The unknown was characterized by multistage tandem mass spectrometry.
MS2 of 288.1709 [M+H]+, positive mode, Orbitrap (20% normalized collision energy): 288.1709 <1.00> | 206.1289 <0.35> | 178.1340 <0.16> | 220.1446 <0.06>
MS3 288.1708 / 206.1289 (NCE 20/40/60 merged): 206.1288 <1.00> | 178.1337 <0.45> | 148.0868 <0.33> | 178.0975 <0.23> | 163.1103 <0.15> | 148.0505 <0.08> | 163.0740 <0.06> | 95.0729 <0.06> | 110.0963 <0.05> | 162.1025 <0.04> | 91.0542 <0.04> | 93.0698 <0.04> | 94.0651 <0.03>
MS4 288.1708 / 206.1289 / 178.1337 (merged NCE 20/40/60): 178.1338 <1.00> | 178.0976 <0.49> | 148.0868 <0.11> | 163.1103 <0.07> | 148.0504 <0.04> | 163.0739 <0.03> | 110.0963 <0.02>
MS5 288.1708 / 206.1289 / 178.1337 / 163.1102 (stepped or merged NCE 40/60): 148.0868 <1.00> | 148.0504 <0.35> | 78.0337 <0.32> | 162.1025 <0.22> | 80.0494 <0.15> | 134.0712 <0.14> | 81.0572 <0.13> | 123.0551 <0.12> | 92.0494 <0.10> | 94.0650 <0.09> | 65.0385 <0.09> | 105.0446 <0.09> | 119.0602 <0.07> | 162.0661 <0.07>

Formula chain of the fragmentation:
C16H22N3O2+, minus C5H6O gives C11H16N3O+, minus CO gives C10H16N3+, minus CH3 gives C9H13N3+
1. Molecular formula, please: C16H21N3O2
2. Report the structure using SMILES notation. CC(C)(C)c1ccnc(N2CCOC(c3ccco3)C2)n1
